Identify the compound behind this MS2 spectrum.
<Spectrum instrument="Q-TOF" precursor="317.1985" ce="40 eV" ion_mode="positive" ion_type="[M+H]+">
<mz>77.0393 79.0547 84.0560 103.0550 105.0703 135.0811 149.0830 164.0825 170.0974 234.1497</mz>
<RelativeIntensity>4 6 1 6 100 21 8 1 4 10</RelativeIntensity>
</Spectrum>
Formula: C17H24N4O2
Smiles: COCc1cccc(CN2CC(OC)CC2c2nc(C)n[nH]2)c1
